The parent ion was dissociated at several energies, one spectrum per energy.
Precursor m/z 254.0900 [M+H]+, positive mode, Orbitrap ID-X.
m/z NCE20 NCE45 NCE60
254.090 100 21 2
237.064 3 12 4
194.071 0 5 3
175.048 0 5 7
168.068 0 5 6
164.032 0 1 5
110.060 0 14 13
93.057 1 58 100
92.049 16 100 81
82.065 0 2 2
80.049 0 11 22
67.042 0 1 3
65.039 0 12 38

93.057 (C6H7N+) becomes the base peak at high energy, while 254.090 (C12H11F3N3+) holds that role at low energy.
1. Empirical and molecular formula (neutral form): C12H10F3N3
2. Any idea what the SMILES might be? FC(F)(F)c1ccnc(NCc2cccnc2)c1
